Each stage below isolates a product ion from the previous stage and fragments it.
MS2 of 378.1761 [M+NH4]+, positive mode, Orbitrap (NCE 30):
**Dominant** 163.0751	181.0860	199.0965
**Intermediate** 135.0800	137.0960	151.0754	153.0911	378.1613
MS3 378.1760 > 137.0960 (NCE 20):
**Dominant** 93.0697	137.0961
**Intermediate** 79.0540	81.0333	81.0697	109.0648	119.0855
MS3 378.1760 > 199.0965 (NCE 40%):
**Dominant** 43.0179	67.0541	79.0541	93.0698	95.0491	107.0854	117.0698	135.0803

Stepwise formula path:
C16H28NO9+ -(C7H15NO8)-> C9H13O+
C16H28NO9+ -(C6H13NO5)-> C10H15O4+
{"formula": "C16H24O9", "np_class": "Terpenoids / Monoterpenoids", "smiles": "CC1CCC2C(C(=O)O)=COC(OC3OC(CO)C(O)C(O)C3O)C12"}
